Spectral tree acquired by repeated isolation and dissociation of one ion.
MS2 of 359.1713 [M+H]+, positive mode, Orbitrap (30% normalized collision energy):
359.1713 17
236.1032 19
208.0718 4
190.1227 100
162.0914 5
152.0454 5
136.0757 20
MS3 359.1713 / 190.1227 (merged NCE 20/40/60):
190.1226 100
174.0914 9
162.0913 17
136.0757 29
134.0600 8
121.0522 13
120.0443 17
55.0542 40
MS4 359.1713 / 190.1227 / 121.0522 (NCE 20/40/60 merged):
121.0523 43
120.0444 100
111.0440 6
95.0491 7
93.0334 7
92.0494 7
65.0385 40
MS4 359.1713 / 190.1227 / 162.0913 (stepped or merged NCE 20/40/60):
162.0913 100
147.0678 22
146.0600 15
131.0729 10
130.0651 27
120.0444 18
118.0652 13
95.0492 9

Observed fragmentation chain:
C18H23N4O4+, minus C6H7N3O3 gives C12H16NO+, minus C5H9 gives C7H7NO+
C18H23N4O4+, minus C6H7N3O3 gives C12H16NO+, minus C2H4 gives C10H12NO+
{"formula": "C18H22N4O4", "smiles": "COc1ccccc1N1CCC(NC(=O)c2cn(C)c(=O)[nH]c2=O)CC1"}
